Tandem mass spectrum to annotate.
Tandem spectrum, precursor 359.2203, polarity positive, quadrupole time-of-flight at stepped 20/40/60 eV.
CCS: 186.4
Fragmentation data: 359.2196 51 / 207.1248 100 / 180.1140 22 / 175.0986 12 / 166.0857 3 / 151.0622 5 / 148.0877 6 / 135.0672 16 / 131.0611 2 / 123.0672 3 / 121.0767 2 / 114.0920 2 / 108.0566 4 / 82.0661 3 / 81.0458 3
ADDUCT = [M+H]+
NEUTRAL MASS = 358.2117
PRECURSOR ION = C18H27N6O2+
FRAGMENTS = 207.1248 C10H15N4O+, 180.1140 C9H14N3O+, 135.0672 C6H7N4+
FORMULA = C18H26N6O2
RDBE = 9
GROUPS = methoxy, secondary amine, aniline nitrogen, pyridine, pyrrolidine, pyrimidine
SMILES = COc1cc(C(C)NCC2CC(OC)CN2c2cc(N)ncn2)ccn1
